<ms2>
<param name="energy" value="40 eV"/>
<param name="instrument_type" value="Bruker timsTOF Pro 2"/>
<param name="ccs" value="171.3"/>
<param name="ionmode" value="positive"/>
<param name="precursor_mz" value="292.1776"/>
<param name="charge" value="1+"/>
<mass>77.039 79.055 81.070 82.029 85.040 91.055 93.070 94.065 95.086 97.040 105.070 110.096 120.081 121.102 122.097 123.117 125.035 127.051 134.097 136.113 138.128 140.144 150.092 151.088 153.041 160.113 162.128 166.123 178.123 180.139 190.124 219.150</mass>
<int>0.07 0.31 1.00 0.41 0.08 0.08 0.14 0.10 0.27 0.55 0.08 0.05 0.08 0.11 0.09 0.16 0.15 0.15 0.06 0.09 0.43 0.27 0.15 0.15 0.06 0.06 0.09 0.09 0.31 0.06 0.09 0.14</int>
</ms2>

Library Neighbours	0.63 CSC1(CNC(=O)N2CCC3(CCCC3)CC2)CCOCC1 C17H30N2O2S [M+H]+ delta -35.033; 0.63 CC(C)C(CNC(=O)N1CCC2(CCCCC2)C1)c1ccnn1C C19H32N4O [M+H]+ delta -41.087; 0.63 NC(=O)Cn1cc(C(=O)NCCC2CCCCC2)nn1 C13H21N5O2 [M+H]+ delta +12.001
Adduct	[M+H]+
Formula	C14H21N5O2
Rdbe	7
Smiles	NC(=O)Cn1cc(C(=O)N2CCCC2C2CCCC2)nn1
Name	2-[4-(2-cyclopentylpyrrolidine-1-carbonyl)-1H-1,2,3-triazol-1-yl]acetamide
